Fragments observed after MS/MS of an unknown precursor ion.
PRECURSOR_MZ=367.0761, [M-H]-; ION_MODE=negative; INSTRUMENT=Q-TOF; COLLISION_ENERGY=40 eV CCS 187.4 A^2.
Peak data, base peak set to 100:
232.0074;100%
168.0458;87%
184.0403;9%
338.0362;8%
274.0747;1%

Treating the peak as [M-H]- leaves a neutral of 367.0761 + 1.0073 = 368.0834 Da.
153 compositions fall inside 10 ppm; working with C19H16N2O4S (+0.8 ppm; RDBE 13).
Annotated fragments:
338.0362 C17H10N2O4S-, loss of C2H5
232.0074 C11H6NO3S-, loss of C8H9NO
168.0458 C11H6NO-, loss of C8H9NO3S
Pieces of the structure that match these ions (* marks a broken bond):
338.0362 *Oc1ccc(NS(=O)(=O)c2ccc3c4c(cccc24)C(=O)N3)cc1
232.0074 *S(=O)(=O)c1ccc2c3c(cccc13)C(=O)N2
168.0458 *c1ccc2c3c(cccc13)C(=O)N2
Answer: C19H16N2O4S, CCOc1ccc(NS(=O)(=O)c2ccc3c4c(cccc24)C(=O)N3)cc1
